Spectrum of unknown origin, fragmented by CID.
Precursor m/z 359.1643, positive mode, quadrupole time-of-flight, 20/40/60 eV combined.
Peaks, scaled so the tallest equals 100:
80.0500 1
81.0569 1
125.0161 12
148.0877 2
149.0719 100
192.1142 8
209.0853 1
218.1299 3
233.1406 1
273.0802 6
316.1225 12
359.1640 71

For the [M+H]+ case the neutral comes to 359.1643 - 1.0073 = 358.1570 Da.
74 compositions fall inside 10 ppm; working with C19H23ClN4O (+2.7 ppm; RDBE 10).
Fragment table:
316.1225 C17H19ClN3O+, loss of C2H5N
125.0161 C7H6Cl+, loss of C12H18N4O; chlorobenzyl
Bond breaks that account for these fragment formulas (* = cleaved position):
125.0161 *Cc1cccc(Cl)c1
Pretty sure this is Cn1nc(C(=O)N2CCN(Cc3cccc(Cl)c3)CC2)cc1C1CC1 - formula checks out as C19H23ClN4O.
